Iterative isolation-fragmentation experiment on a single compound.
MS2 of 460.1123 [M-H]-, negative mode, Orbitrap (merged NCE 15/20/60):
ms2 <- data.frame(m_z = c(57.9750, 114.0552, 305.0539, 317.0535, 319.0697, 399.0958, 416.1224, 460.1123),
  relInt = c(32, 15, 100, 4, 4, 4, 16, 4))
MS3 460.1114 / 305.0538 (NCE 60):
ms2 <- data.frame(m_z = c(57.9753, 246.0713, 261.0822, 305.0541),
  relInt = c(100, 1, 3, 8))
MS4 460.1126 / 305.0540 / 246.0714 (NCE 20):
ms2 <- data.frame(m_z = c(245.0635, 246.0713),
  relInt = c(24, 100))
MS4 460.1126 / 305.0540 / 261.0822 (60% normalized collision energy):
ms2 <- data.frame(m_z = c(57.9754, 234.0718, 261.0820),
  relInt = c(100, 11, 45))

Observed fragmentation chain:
C25H19FN3O3S-, minus C7H9NO3 gives C18H10FN2S-, minus CHNS gives C17H9FN-
C25H19FN3O3S-, minus C7H9NO3 gives C18H10FN2S-, minus CS gives C17H10FN2-
Molecular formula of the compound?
C25H20FN3O3S
SMILES:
N#Cc1c(-c2ccc(F)cc2)cc(-c2ccccc2)nc1SCC(=O)N1CCCC1C(=O)O
